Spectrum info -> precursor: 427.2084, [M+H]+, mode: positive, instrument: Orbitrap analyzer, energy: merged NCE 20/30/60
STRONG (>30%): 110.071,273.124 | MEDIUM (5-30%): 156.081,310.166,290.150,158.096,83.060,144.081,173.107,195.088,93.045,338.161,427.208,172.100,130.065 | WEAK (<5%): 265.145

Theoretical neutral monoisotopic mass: 426.2016
Give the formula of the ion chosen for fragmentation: C21H27N6O4+
List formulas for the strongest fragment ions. 310.166 C17H20N5O+, 290.150 C15H20N3O3+, 273.124 C15H17N2O3+, 158.096 C11H12N+, 156.081 C11H10N+, 144.081 C10H10N+, 110.071 C5H8N3+, 83.060 C4H7N2+
Which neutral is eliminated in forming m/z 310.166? C4H7NO3
Molecular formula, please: C21H26N6O4
Name: His-[D-2-ME-Trp]-Ala
Candidate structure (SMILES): Cc1[nH]c2ccccc2c1CC(NC(=O)C(N)Cc1cnc[nH]1)C(=O)NC(C)C(=O)O
